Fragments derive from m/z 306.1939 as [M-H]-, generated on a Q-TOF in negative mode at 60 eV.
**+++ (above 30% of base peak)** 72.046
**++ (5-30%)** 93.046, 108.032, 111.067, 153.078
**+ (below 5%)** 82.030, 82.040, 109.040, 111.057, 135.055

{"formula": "C15H25N5O2", "groups": "amide", "smiles": "CC(=O)N(C)Cc1cn(CC(=O)NC2CCC(C)CC2)nn1", "name": "N-methyl-N-[(1-{[(4-methylcyclohexyl)carbamoyl]methyl}-1H-1,2,3-triazol-4-yl)methyl]acetamide"}
